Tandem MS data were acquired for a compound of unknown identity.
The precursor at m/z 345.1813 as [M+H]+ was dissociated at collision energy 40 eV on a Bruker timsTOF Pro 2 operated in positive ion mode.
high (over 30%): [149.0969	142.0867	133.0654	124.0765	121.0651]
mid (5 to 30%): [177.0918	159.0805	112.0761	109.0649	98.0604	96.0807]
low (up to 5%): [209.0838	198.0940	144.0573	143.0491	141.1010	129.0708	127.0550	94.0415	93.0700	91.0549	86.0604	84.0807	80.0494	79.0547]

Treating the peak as [M+H]+ leaves a neutral of 345.1813 - 1.0073 = 344.1740 Da.
Tolerance 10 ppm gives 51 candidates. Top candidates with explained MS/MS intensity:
C12H24N8O2S -0.8 ppm, 99%
C19H24N2O4 +1.2 ppm, 99%
C13H25N6O3P +4.2 ppm, 99%
C12H21FN8O3 +5.7 ppm, 99%
C17H21FN6O -6.0 ppm, 100%
Candidate C19H24N2O4 preferred (+1.2 ppm, RDBE 9); candidates such as C17H21FN6O achieve the same coverage only with more heteroatom kinds.
Peak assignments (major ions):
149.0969 C10H13O+, loss of C9H12N2O3
142.0867 C7H12NO2+, loss of C12H13NO2
133.0654 C9H9O+, loss of C10H16N2O3
124.0765 C7H10NO+, loss of C12H15NO3
121.0651 C8H9O+, loss of C11H16N2O3
Which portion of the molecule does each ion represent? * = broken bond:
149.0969 *c1ccc(C2(*)CC(O)C2)cc1
124.0765 *CC(C*)N1CCCC1=O
Pretty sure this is COc1ccc(C2(C(=O)N3CC(N4CCCC4=O)C3)CC(O)C2)cc1 - formula checks out as C19H24N2O4.
